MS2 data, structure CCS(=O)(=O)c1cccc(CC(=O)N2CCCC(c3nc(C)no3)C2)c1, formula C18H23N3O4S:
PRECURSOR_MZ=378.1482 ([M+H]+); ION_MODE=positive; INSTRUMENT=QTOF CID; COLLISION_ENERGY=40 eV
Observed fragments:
378.1497	2
183.0480	100
168.1140	94
155.0168	9
151.0877	21
139.0872	78
125.0716	4
112.0766	8
84.0816	12
82.0659	5
CCS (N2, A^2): 178.5
